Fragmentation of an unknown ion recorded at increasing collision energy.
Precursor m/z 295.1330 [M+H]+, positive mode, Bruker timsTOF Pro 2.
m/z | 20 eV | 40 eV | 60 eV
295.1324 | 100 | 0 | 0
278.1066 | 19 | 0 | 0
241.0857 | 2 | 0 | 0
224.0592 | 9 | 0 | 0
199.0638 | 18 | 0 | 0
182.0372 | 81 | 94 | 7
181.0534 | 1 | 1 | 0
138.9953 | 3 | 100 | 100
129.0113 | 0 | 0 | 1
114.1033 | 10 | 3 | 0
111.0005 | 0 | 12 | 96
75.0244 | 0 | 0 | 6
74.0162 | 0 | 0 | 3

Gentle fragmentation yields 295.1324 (C14H20ClN4O+) as the main ion, while stronger fragmentation makes 138.9953 (C7H4ClO+) the main ion.
FRAGMENTS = 278.1066 C14H17ClN3O+; 182.0372 C9H9ClNO+; 138.9953 C7H4ClO+; 111.0005 C6H4Cl+
FORMULA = C14H19ClN4O
SMILES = C(NC(N)=NCCNC(=O)c1ccc(Cl)cc1)C1CC1
